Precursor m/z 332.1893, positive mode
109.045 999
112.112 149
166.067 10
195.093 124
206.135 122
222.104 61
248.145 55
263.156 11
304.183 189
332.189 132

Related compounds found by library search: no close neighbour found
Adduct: [M+H]+
Which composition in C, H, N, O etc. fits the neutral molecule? C17H22FN5O
Product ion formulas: 248.145 C15H19FNO+, 206.135 C13H17FN+, 112.112 C7H14N+, 109.045 C7H6F+
Please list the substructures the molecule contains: amide; benzene ring; aryl fluoride
Structure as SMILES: Cc1nnnn1CC(=O)N(Cc1ccc(F)cc1)C1CCCCC1
MS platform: Bruker timsTOF Pro 2
CE: 20 eV
CCS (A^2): 267.4
